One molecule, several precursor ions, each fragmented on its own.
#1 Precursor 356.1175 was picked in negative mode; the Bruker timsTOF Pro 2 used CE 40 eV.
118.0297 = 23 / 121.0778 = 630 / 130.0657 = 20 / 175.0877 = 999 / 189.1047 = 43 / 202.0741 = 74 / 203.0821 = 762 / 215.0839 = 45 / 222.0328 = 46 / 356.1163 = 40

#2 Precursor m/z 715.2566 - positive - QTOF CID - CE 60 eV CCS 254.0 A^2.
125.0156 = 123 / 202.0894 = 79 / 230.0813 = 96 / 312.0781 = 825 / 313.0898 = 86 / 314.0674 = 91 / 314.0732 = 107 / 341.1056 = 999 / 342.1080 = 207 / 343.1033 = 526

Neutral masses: 357.1248 from 356.1175 as [M-H]-; 357.1247 from 715.2566 as [2M+H]+.
{"formula": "C19H20ClN3O2", "fragments": "from the [2M+H]+ precursor, 341.1056 C19H18ClN2O2+, 125.0156 C7H6Cl+", "smiles": "N(C(=O)C1CC(=O)N(Cc2ccccc2Cl)C1)c1cccc(CN)c1", "name": "N-[3-(aminomethyl)phenyl]-1-[(2-chlorophenyl)methyl]-5-oxopyrrolidine-3-carboxamide"}
